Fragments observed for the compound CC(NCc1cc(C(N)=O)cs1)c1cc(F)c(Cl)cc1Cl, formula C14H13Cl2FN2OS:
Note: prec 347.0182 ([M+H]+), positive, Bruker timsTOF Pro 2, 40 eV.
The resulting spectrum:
Dominant [over 30%] at m/z 113.006; 140.017.
Intermediate [5 to 30%] at m/z 85.011; 97.011; 155.006; 190.983.
Minor [up to 5%] at m/z 112.022; 128.016; 157.043.
CCS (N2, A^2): 177.7
